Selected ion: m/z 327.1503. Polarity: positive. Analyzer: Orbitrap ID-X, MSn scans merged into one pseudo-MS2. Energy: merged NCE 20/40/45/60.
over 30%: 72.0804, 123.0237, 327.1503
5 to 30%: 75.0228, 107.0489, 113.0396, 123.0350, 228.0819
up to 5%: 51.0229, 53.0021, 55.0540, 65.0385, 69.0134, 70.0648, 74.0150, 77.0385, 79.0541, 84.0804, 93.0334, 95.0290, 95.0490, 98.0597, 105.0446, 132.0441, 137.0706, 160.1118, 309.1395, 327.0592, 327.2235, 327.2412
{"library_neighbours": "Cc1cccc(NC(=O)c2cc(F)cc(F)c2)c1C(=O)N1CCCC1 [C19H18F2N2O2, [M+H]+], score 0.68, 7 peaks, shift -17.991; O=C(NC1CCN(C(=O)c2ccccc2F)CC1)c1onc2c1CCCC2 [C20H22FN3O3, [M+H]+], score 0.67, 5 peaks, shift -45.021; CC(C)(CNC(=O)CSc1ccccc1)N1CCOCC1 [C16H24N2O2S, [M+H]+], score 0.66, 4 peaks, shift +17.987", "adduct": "[M+H]+", "formula": "C19H19FN2O2", "fragments": "228.0819 C14H11FNO+; 123.0237 C7H4FO+; 107.0489 C7H7O+; 95.0290 C6H4F+; 75.0228 C6H3+; 74.0150 C6H2+; 72.0804 C4H10N+", "diagnostic_ions": "77.0385 = phenyl", "rdbe": "11", "smiles": "O=C(Nc1ccc(CC(=O)N2CCCC2)cc1)c1cccc(F)c1"}
